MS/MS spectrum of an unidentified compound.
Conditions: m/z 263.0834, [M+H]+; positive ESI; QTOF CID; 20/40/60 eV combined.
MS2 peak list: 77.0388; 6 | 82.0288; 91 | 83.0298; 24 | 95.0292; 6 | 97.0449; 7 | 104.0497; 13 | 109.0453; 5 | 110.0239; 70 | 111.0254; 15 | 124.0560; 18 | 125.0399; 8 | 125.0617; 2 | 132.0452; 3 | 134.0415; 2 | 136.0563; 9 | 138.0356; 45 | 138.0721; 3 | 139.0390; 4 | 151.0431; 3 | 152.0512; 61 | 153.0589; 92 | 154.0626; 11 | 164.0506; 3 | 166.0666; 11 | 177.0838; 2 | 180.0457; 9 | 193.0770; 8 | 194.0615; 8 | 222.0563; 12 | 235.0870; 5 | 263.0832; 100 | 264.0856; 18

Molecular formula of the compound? C13H11FN2O3. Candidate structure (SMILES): c1c(C)noc1C(=O)N1CCOc2cc(F)ccc21.
